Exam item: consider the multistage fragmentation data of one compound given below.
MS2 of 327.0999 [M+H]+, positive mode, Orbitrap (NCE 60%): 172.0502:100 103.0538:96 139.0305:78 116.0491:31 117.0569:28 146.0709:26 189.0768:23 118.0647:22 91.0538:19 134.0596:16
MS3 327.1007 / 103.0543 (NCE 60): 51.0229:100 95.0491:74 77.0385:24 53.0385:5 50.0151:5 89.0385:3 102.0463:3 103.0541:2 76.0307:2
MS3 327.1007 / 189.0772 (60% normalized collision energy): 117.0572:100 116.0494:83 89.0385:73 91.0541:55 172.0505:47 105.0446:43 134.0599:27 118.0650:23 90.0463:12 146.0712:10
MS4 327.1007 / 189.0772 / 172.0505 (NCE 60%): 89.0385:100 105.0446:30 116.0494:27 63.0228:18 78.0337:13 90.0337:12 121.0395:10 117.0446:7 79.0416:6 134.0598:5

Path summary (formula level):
C17H16ClN4O+, minus C9H9ClN4O gives C8H7+
C17H16ClN4O+, minus C8H7Cl gives C9H9N4O+, minus H3N gives C9H6N3O+
Top-ranked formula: C17H15ClN4O
Structure, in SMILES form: CC(NC(=O)c1cn[nH]c1-c1cccnc1)c1ccc(Cl)cc1
